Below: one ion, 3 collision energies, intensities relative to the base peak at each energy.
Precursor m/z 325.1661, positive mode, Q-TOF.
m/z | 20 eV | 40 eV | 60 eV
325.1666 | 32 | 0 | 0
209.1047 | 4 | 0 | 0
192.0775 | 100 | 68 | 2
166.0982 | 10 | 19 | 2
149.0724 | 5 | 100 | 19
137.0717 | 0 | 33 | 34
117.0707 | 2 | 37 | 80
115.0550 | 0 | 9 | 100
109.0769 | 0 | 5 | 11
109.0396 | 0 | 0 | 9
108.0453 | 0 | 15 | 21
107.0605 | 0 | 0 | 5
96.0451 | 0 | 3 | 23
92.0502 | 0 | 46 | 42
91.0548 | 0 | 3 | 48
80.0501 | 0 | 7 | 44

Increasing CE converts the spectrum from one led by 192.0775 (C9H10N3O2+) to one led by 115.0550 (C9H7+).
Question: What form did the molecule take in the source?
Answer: [M+H]+
Question: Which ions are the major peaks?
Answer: 192.0775 C9H10N3O2+, 166.0982 C8H12N3O+, 149.0724 C8H9N2O+, 137.0717 C7H9N2O+, 117.0707 C9H9+, 115.0550 C9H7+, 109.0769 C6H9N2+, 108.0453 C6H6NO+
Question: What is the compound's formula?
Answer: C18H20N4O2
Question: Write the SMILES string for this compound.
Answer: Cn1cnc2c(c1=O)CCN(C(=O)NC1Cc3ccccc3C1)C2
